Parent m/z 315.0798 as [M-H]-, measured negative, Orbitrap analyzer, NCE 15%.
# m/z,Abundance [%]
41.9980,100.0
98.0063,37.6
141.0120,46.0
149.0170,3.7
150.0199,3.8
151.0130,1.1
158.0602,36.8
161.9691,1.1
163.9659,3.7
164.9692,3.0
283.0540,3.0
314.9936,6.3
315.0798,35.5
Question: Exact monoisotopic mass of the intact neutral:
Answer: 316.0882
Question: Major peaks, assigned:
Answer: 158.0602 C10H8NO-, 149.0170 C7H5N2S-, 141.0120 C5H5N2OS-, 98.0063 C4H4NS-, 41.9980 CNO-
Question: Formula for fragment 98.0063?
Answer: C4H4NS-
Question: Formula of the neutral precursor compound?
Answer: C16H16N2O3S
Question: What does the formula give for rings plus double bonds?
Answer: 10
Question: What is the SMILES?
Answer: c1(C(CNC(=O)Nc2cccs2)OC)cc2ccccc2o1
